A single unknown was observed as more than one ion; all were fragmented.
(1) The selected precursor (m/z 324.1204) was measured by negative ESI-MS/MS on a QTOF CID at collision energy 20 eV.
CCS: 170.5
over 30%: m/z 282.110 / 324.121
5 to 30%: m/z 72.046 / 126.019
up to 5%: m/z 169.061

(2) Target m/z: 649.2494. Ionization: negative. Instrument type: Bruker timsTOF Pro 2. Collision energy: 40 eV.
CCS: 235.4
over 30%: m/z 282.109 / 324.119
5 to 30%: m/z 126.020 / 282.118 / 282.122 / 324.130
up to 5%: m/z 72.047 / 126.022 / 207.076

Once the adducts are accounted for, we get 325.1277 from 324.1204 as [M-H]-; 325.1283 from 649.2494 as [2M-H]-.
Formula	C14H19N3O6
Fragments	from the [2M-H]- precursor, 324.119 C14H18N3O6-, 282.109 C12H16N3O5-, 207.076 C10H11N2O3-, 126.020 C5H4NO3-, 72.047 C3H6NO-
Smiles	CC(=O)N(CC(=O)O)CC1CN(C(=O)c2cc(C)no2)CCO1
